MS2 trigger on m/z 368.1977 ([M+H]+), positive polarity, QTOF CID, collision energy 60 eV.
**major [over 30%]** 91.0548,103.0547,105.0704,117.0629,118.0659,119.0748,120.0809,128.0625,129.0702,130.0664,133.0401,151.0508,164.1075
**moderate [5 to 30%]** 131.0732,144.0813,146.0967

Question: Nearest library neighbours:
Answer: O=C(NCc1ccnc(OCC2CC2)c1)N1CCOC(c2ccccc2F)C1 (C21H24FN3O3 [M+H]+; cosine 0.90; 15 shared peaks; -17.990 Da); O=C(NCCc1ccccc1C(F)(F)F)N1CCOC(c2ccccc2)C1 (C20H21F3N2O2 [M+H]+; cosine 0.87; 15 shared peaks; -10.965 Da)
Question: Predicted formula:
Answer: C21H25N3O3
Question: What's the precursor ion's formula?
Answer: C21H26N3O3+
Question: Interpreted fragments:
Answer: 151.0508 C7H7N2O2+; 120.0809 C8H10N+; 119.0748 C8H9N+; 103.0547 C8H7+; 91.0548 C7H7+
Question: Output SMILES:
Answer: O=C(NCc1ccnc(OCC2CC2)c1)N1CCOC(c2ccccc2)C1
